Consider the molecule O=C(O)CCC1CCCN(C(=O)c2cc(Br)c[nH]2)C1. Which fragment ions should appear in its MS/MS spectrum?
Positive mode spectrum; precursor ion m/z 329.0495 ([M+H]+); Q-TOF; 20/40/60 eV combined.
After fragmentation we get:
high (30-100%): 140.1079 158.1185 329.0491. mid (5-30%): 171.9395 311.0387. low (0-5%): 96.0820 97.0857 120.0807.
Collision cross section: 165.0
